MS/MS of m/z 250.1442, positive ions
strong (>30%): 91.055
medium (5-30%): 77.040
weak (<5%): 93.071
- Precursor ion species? [M+H]+
- Monoisotopic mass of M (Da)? 249.1365
- Suggest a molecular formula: C14H19NO3
- Fragment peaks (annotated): 91.055 C7H7+; 77.040 C6H5+
- Degree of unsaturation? 6
- Which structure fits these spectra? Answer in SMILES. c1ccc(OCC(=O)NCC2CCCO2)cc1C
- Which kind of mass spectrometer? Bruker timsTOF Pro 2
- Energy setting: 60 eV
- Collision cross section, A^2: 162.2
